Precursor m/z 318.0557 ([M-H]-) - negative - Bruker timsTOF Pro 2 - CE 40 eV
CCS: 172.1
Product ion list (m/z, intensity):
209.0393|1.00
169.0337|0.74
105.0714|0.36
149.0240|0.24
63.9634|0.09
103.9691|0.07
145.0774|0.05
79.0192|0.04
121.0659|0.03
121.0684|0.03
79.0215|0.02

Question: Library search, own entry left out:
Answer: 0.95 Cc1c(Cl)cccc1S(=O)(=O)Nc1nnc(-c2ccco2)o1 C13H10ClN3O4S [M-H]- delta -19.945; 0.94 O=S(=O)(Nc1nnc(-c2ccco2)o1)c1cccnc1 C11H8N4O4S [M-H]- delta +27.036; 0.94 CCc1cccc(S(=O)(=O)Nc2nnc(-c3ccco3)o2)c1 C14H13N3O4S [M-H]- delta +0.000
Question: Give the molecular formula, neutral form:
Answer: C14H13N3O4S
Question: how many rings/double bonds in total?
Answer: 10
Question: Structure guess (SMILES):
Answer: Cc1ccc(C)c(S(=O)(=O)Nc2nnc(-c3ccco3)o2)c1
Question: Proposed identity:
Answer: N-[5-(furan-2-yl)-1,3,4-oxadiazol-2-yl]-2,5-dimethylbenzene-1-sulfonamide
